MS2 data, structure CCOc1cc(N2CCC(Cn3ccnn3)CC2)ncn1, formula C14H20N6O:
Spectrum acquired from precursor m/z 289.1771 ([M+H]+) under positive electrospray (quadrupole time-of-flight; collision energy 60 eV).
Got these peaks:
68.014 (23), 79.030 (19), 92.050 (15), 94.029 (16), 95.025 (36), 98.097 (41), 111.056 (15), 120.046 (18), 122.035 (10), 123.055 (13), 124.051 (100), 136.051 (11), 138.067 (29), 150.067 (45), 164.082 (38), 192.114 (27)
Ion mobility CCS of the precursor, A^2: 165.4
